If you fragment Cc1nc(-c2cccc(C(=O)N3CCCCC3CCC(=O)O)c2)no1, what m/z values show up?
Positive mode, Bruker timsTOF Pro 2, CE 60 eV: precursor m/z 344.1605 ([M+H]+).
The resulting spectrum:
m/z 117.0457 [100] [C7H5N2+] 90.0343 [60] [C6H4N+] 187.0510 [38] [C10H7N2O2+] 159.0562 [23] [C9H7N2O+] 144.0323 [8] [C8H4N2O+] 122.0977 [7] [C8H12N+] 131.0612 [7] [C8H7N2+] 146.0242 [5] 104.0497 [5] [C7H6N+] 140.1081 [4] [C8H14NO+] 77.0397 [3] [C6H5+] 118.0294 [2] [C7H4NO+] 116.0375 [2] [C7H4N2+] 89.0395 [2] [C7H5+]
CCS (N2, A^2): 182.8
